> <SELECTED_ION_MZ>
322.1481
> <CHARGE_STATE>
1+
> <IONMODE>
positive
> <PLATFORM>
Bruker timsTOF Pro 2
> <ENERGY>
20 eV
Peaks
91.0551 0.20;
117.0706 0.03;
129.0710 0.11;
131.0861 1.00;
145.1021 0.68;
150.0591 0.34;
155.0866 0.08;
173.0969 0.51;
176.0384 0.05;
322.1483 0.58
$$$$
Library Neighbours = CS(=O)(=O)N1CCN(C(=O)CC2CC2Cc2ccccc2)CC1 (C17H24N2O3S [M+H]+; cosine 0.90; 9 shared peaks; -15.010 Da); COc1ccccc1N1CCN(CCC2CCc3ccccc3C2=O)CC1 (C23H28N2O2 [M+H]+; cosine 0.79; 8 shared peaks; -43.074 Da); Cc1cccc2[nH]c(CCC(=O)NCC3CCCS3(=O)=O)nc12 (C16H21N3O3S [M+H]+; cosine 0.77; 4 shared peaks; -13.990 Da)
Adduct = [M+H]+
Formula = C17H23NO3S
Precursor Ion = C17H24NO3S+
Fragments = 173.0969 C12H13O+; 150.0591 C5H12NO2S+; 145.1021 C11H13+; 131.0861 C10H11+; 91.0551 C7H7+
Smiles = C1(Cc2ccccc2)CC1CC(=O)NC1CCS(=O)(=O)C1C
